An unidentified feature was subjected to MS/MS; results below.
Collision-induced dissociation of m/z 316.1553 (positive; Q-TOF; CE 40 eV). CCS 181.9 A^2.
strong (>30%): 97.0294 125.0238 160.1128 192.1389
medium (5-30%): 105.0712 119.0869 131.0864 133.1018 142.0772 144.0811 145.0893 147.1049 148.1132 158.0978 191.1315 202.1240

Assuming [M+H]+, subtracting the adduct gives 316.1553 - 1.0073 = 315.1480 Da for the neutral.
33 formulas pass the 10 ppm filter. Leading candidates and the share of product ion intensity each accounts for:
C11H21N7O2S +0.9 ppm, 100%
C18H21NO4 +3.1 ppm, 100%
C12H22N5O3P +6.3 ppm, 100%
C11H18FN7O3 +8.0 ppm, 100%
C13H19F2N5O2 -8.4 ppm, 100%
Coverage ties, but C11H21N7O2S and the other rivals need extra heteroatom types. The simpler C18H21NO4 is right (+3.1 ppm; RDBE 9).
Assign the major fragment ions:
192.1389 C12H18NO+, loss of C6H4O3
191.1315 C12H17NO+, loss of C6H5O3
160.1128 C11H14N+, loss of C7H8O4
158.0978 C11H12N+, loss of C7H10O4
147.1049 C10H13N+, loss of C8H9O4
145.0893 C10H11N+, loss of C8H11O4
131.0864 C10H11+, loss of C8H11NO4
125.0238 C6H5O3+, loss of C12H17NO
97.0294 C5H5O2+, loss of C13H17NO2
Substructure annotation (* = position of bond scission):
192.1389 *N1CCOC(c2ccc(C)cc2C)C1
191.1315 *N1CCOC(c2ccc(C)cc2C)C1
131.0864 *CC(*)c1ccc(C)cc1C
125.0238 *Cc1cc(=O)c(O)co1
Here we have 2-{[2-(2,4-dimethylphenyl)morpholin-4-yl]methyl}-5-hydroxy-4H-pyran-4-one, C18H21NO4, whose SMILES is Cc1ccc(C2CN(Cc3cc(=O)c(O)co3)CCO2)c(C)c1.
